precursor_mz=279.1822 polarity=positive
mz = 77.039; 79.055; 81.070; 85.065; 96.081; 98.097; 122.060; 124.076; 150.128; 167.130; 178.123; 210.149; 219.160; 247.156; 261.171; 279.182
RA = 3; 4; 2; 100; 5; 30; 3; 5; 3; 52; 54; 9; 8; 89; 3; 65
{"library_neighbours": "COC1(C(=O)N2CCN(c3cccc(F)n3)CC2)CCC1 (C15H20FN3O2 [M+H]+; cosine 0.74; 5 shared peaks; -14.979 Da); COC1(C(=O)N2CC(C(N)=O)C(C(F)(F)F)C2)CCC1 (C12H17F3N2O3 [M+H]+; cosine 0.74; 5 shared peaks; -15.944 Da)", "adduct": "[M+H]+", "formula": "C14H22N4O2", "fragments": "247.156 C13H19N4O+; 178.123 C11H16NO+; 167.130 C8H15N4+; 98.097 C6H12N+; 85.065 C5H9O+", "smiles": "COC1(C(=O)N2CCCC(Cn3cncn3)C2)CCC1", "name": "1-(1-methoxycyclobutanecarbonyl)-3-[(1H-1,2,4-triazol-1-yl)methyl]piperidine", "instrument": "Bruker timsTOF Pro 2", "collision_energy": "stepped 20/40/60 eV", "ccs": "165.3"}
